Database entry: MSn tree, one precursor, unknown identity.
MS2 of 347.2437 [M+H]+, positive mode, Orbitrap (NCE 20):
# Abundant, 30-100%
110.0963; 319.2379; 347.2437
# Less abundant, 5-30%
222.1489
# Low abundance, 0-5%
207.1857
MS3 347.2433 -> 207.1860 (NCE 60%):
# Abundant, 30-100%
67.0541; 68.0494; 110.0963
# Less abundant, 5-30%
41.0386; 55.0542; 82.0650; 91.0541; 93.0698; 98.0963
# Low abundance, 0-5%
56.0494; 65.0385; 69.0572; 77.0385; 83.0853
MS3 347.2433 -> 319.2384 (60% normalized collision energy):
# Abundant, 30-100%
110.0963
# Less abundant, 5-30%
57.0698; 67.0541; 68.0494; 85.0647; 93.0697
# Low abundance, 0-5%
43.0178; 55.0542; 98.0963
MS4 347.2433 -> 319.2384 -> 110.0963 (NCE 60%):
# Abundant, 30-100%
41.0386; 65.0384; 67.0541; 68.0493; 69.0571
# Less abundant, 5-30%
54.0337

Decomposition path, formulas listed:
C19H31N4O2+ -(N2)-> C19H31N2O2+ -(C12H19NO2)-> C7H12N+
Formula: C19H30N4O2
Smiles: CC(C)(C)c1cn(C2CC3CCC(C2)N3C(=O)C2CCOCC2)nn1
